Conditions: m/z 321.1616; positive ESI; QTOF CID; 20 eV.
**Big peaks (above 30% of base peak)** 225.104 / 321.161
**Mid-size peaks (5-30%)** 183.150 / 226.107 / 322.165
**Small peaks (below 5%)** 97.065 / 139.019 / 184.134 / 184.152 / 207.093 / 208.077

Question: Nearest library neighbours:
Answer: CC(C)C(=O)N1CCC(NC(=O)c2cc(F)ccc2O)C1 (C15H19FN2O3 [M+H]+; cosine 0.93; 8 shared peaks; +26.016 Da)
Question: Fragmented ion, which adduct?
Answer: [M+H]+
Question: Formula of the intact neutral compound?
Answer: C17H21FN2O3
Question: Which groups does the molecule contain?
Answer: amide, phenol, benzene ring, pyrrolidine, aryl fluoride
Question: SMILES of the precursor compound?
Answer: Oc1ccc(C(=O)NC2CCN(C(=O)C3CCCC3)C2)c(F)c1
